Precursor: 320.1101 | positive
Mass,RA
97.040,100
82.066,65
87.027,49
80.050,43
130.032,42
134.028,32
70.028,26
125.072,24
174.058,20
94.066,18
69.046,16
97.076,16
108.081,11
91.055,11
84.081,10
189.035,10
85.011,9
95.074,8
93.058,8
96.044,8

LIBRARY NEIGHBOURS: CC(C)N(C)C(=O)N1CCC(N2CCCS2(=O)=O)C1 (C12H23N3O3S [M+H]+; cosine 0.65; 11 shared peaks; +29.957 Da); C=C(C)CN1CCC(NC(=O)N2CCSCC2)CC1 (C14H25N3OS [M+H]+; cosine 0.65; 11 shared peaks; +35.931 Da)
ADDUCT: [M+H]+
NEUTRAL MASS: 319.1024
CANDIDATE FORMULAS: C12H21N3O3S2 (+1.2 ppm), C10H18FN7S2 (-6.6 ppm), C10H20F3N3OS2 (+8.9 ppm), C23H13NO (+9.7 ppm); 55 CHNOPSFCl formulas within 10 ppm
FORMULA: C12H21N3O3S2
PRECURSOR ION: C12H22N3O3S2+
FRAGMENTS: 130.032 C5H8NOS+; 97.040 C4H5N2O+; 87.027 C4H7S+; 82.066 C5H8N+; 80.050 C5H6N+
GROUPS: sulfonamide; urea; thioether; pyrrolidine
SMILES: O=C(N1CCSCC1)N1CCC(N2CCCS2(=O)=O)C1
INSTRUMENT: Bruker timsTOF Pro 2
COLLISION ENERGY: 60 eV
CCS: 164.7
